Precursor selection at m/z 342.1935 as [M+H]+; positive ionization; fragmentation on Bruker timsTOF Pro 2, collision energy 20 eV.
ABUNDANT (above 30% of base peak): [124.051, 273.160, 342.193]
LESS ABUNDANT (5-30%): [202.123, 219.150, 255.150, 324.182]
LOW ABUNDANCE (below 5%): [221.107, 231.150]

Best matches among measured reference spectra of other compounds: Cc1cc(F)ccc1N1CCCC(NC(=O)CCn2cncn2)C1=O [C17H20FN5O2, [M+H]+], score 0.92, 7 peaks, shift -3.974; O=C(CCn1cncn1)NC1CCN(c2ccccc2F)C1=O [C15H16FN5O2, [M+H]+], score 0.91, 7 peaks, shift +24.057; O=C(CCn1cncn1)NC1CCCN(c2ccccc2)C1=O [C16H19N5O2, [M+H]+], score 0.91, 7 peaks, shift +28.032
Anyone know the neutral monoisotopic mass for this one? 341.1852
Formulas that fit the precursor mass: C10H25ClFN9O (+2.2 ppm), C18H23N5O2 (+3.1 ppm), C10H28ClN9S (-4.3 ppm), C15H29F2NO3S (+7.6 ppm), C15H24F5N3 (-8.3 ppm); 30 CHNOPSFCl formulas within 10 ppm
What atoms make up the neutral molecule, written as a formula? C18H23N5O2
Parent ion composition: C18H24N5O2+
Fragment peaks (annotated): 273.160 C16H21N2O2+, 219.150 C13H19N2O+, 124.051 C5H6N3O+
What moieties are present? amide; lactam; benzene ring
Candidate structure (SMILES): n1(CCC(=O)NC2CCN(c3c(C)cc(C)cc3C)C2=O)cncn1
